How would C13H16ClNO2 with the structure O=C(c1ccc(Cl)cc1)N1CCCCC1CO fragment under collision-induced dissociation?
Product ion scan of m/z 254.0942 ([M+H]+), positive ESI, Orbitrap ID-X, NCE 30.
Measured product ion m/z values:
254.0941 | 3.0 <C13H17ClNO2+> / 236.0834 | 3.3 <C13H15ClNO+> / 138.9940 | 100.0 <C7H4ClO+> / 98.0960 | 54.6 <C6H12N+> / 81.0694 | 2.4 <C6H9+> / 44.0493 | 8.1 <C2H6N+>
